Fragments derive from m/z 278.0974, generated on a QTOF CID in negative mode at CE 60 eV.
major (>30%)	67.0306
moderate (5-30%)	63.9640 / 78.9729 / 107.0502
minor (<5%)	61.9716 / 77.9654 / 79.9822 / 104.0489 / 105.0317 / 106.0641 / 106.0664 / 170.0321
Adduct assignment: [M-H]-
What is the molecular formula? C13H17N3O2S
Structure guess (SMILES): Cc1ccc(S(=O)(=O)NCCCn2ccnc2)cc1
